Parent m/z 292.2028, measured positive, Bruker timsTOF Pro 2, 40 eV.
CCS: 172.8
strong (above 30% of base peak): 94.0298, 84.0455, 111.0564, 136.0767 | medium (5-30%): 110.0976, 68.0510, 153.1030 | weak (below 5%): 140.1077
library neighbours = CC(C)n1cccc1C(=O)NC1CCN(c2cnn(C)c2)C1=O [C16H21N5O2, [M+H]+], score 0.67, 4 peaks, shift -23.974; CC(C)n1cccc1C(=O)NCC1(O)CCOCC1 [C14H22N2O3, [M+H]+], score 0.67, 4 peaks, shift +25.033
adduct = [M+H]+
candidate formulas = C16H25N3O2 (+2.9 ppm), C15H30ClNO2 (-3.4 ppm), C9H22FN9O (+8.2 ppm), C13H29N3O2S (-8.7 ppm), C11H23F2N7 (-9.5 ppm); 9 CHNOPSFCl formulas within 10 ppm
formula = C16H25N3O2
precursor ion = C16H26N3O2+
smiles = CC(C)n1cccc1C(=O)NC1CC(=O)N(C(C)(C)C)C1
